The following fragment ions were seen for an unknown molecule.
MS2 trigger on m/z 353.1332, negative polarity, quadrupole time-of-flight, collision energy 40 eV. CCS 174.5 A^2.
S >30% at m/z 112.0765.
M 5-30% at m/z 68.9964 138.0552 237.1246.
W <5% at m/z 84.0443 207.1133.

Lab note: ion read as [M+HCOO]-, so M = 353.1332 - 44.9982 = 308.1350 Da.
Candidates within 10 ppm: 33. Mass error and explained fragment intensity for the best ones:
C13H19F3N2O3 +0.7 ppm, 100%
C11H16N8O3 +1.5 ppm, 100%
C15H20N2O5 -7.2 ppm, 100%
C11H16F4N6 -7.3 ppm, 100%
Same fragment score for C13H19F3N2O3 and C11H16N8O3; reported formula C13H19F3N2O3 (error +0.7 ppm, RDBE 4).
Annotated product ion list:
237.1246 C12H17N2O3-, loss of C2H3F3O2
207.1133 C11H15N2O2-, loss of C3H5F3O3
138.0552 C7H8NO2-, loss of C7H12F3NO3
112.0765 C6H10NO-, loss of C8H10F3NO4
84.0443 C4H6NO-, loss of C10H14F3NO4
68.9964 CF3-, loss of C13H20N2O5
Annotated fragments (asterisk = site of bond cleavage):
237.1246 *C1(O)CCCN(C(=O)NC2C3COCC32)CC1
207.1133 *CCCN(CC*)C(=O)NC1C2COCC21
138.0552 *C(=O)N1CCCC(*)(O)CC1
112.0765 *N1CCCC(*)(O)CC1
Structure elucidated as OC1(C(F)(F)F)CCCN(C(=O)NC2C3COCC32)CC1; its formula is C13H19F3N2O3.
